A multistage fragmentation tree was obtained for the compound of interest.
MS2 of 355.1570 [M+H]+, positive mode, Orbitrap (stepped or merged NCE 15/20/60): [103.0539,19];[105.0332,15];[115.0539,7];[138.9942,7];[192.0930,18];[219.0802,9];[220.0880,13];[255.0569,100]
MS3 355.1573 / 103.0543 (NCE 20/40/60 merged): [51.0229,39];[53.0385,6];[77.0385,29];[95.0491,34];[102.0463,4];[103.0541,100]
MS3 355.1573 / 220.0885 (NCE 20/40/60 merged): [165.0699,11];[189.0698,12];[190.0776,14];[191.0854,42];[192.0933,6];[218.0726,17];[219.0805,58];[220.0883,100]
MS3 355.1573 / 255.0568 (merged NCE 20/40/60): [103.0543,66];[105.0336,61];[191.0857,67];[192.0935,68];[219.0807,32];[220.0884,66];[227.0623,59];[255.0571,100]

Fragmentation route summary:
C21H24ClN2O+, minus C13H17ClN2O gives C8H7+
C21H24ClN2O+, minus C8H9NO gives C13H15ClN+
C21H24ClN2O+, minus C5H12N2 gives C16H12ClO+
Q: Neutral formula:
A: C21H23ClN2O
Q: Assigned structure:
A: CN1CCN(C2=C(c3ccccc3)CCOc3cc(Cl)ccc32)CC1
